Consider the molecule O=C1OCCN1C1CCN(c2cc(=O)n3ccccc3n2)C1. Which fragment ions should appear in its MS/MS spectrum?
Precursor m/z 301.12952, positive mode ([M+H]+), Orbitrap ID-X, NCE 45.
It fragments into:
x = [70.06499,96.04426,121.03954,145.03955,147.05516,157.09709,214.09759,301.12968]
I = [0.13,0.17,0.13,0.74,0.11,1.00,0.21,0.41]
label = ["C4H8N+","C5H6NO+","C6H5N2O+","C8H5N2O+","C8H7N2O+","C7H13N2O2+","C12H12N3O+","C15H17N4O3+"]
